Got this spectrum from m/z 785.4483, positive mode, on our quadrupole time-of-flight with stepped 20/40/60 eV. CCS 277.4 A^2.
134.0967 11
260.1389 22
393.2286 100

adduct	[2M+H]+
neutral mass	392.2212
formula	C23H28N4O2
fragments	393.2286 C23H29N4O2+; 260.1389 C14H18N3O2+; 134.0967 C9H12N+
rdbe	12
groups	amide; lactam; tertiary amine; benzene ring; pyridine; piperazine
smiles	C1C(=O)N(c2cccc(C)c2C)CC1C(=O)N1CCN(Cc2ccncc2)CC1
